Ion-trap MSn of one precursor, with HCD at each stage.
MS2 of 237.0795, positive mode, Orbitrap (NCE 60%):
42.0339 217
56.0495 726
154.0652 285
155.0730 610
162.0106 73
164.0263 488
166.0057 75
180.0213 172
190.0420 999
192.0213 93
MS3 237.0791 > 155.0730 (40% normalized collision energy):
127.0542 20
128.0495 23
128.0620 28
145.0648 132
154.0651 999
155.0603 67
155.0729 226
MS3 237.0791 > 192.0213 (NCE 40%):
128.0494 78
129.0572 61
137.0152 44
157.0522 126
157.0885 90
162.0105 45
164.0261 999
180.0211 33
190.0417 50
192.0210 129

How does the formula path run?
C12H14ClN2O+ -(CH5ClNO)-> C11H9N+
C12H14ClN2O+ -(C2H7N)-> C10H7ClNO+
What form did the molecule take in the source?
[M+H]+
Formula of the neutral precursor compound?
C12H13ClN2O
Deduced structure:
N1C(=O)C2(CCNCC2)c2ccc(Cl)cc21
